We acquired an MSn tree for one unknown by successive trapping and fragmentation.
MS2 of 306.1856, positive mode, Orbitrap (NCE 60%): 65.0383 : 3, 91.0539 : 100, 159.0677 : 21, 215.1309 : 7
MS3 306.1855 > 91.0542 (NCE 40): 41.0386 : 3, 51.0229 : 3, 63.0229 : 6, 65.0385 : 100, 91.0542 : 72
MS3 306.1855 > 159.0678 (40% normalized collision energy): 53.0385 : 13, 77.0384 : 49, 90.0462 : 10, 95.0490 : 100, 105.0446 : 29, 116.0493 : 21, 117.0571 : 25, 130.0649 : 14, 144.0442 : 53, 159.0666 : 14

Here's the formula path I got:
C21H24NO+ -(C14H17NO)-> C7H7+
C21H24NO+ -(C11H15)-> C10H9NO+
1. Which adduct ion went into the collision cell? [M+H]+
2. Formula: C21H23NO
3. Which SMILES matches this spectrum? CC1(C)CC(=O)C=C(N(Cc2ccccc2)c2ccccc2)C1
